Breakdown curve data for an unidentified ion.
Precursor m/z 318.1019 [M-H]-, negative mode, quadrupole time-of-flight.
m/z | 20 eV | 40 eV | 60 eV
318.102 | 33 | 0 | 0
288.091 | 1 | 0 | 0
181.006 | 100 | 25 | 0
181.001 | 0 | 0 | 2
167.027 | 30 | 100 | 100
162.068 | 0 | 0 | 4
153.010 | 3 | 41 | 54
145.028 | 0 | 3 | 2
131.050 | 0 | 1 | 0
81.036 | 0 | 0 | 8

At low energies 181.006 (C9H6ClO2-) dominates the spectrum; 167.027 (C9H8ClO-) does so at high energies.
Question: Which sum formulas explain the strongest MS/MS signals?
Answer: 181.006 C9H6ClO2-; 167.027 C9H8ClO-
Question: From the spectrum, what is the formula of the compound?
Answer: C16H18ClN3O2
Question: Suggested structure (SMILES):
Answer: CCc1nn(C)cc1NC(=O)C1COc2ccc(Cl)cc2C1
